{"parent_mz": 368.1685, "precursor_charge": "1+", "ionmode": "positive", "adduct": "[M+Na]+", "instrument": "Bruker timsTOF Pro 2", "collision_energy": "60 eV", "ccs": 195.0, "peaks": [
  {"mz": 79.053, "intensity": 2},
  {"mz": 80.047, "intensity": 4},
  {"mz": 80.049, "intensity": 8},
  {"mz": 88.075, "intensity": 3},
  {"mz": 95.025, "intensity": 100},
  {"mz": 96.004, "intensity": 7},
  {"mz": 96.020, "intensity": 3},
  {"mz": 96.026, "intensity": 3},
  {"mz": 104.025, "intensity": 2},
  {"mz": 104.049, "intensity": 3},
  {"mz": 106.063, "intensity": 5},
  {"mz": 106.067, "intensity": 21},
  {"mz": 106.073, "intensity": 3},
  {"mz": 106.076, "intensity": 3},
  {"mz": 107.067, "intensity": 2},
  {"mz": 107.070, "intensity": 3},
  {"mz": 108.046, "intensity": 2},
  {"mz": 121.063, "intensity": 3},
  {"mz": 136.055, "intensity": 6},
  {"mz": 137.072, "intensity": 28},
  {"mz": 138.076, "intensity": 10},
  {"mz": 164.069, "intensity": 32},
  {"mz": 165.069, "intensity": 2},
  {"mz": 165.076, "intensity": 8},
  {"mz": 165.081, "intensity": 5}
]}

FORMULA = C17H23N5O3
SMILES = CC1OCCN(C(=O)c2cn(C(C)C)cn2)C1c1nc(C2CC2)no1
